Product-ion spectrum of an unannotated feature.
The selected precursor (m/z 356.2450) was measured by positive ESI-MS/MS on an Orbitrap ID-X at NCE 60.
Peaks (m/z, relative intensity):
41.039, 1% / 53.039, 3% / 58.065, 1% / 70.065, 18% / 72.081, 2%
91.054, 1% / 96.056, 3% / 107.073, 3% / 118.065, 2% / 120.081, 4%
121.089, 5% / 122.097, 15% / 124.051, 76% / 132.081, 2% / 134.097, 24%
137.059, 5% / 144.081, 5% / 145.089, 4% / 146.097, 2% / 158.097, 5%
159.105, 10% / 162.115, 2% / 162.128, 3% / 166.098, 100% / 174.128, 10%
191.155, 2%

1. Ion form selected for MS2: [M+H]+
2. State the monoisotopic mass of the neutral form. 355.2372
3. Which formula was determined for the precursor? C20H30N5O+
4. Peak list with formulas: 166.098 C8H12N3O+, 134.097 C9H12N+, 124.051 C5H6N3O+
5. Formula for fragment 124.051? C5H6N3O+
6. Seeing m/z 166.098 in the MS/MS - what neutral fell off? C12H18N2
7. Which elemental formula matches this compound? C20H29N5O
8. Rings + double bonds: 9
9. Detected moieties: aniline nitrogen, urea, benzene ring, pyrazole
10. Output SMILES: CCCc1cc(NC(=O)N2Cc3ccccc3N(C)CC2CC)n(C)n1
